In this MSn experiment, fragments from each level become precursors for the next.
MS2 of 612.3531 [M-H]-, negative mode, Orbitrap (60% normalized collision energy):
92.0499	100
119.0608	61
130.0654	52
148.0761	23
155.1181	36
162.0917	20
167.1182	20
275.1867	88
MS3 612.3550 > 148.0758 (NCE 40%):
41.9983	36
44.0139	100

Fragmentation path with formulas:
C36H46N5O4- -(C27H36N4O3)-> C9H10NO-
formula: C36H47N5O4
class: Amino acids, peptides, and analogues
name: indinavir
smiles: CC(C)(C)NC(=O)C1CN(Cc2cccnc2)CCN1CC(O)CC(Cc1ccccc1)C(=O)NC1c2ccccc2CC1O
